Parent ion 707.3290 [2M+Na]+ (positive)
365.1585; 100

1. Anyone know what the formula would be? C18H22N4O3
2. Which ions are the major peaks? 365.1585 C18H22N4NaO3+
3. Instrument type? Bruker timsTOF Pro 2
4. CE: 20 eV
5. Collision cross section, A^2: 269.4
